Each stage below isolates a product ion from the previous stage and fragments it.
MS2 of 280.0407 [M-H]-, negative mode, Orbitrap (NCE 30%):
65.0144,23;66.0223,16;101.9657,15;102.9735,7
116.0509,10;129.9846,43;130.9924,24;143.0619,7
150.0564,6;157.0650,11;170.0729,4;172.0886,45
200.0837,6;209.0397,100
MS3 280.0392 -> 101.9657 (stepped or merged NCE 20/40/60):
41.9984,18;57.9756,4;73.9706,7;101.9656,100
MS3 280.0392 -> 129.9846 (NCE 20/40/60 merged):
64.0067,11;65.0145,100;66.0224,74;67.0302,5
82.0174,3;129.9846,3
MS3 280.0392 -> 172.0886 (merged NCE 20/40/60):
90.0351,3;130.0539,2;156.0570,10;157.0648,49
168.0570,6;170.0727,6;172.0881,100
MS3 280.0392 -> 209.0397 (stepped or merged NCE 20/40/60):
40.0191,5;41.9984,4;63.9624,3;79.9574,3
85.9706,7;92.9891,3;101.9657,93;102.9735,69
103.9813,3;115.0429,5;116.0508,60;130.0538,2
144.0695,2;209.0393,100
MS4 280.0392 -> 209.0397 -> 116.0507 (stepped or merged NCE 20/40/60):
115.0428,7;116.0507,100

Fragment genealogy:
C11H10N3O4S- -(C8H8NO2)-> C3H2N2O2S-
Formula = C11H11N3O4S
Smiles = CN(c1ccccc1C(=O)O)S(=O)(=O)c1cn[nH]c1
